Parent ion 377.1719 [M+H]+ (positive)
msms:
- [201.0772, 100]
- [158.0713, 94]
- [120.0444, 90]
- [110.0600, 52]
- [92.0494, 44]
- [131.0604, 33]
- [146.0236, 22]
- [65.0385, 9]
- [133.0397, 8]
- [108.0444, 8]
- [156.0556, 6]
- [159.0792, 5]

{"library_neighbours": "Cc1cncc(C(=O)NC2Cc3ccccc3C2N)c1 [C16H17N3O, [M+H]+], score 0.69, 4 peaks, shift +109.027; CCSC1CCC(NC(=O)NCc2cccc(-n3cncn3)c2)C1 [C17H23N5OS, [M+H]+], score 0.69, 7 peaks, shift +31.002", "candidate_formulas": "C20H20N6O2 (-0.4 ppm), C17H29O7P (-1.2 ppm), C15H21ClN10 (+1.9 ppm), C15H20F4N6O (+3.1 ppm), C17H26F2N2O3S (+3.7 ppm); 52 CHNOPSFCl formulas within 5 ppm", "formula": "C20H20N6O2", "fragments": "201.0772 C10H9N4O+, 158.0713 C9H8N3+, 156.0556 C9H6N3+, 146.0236 C8H4NO2+, 133.0397 C7H5N2O+, 131.0604 C8H7N2+, 120.0444 C7H6NO+, 92.0494 C6H6N+", "smiles": "O=C(NCc1cccnc1-n1ccnc1)Nc1cccc(C(=O)NC2CC2)c1", "instrument": "Orbitrap ID-X", "collision_energy": "60% (normalized)"}
